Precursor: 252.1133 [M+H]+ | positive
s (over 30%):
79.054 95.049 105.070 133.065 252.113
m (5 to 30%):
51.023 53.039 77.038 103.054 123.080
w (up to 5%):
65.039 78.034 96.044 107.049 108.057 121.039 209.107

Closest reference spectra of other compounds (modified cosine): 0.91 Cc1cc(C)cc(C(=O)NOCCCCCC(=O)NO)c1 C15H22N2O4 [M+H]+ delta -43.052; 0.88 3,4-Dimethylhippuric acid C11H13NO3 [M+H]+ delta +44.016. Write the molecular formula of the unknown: C15H13N3O. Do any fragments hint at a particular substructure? 77.038 = phenyl. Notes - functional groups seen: benzene ring; pyridine. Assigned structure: Cc1ccc(C)c(-c2nc(-c3ccccn3)no2)c1. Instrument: Orbitrap ID-X, MSn scans merged into one pseudo-MS2. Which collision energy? NCE 20/30/40/60 merged.
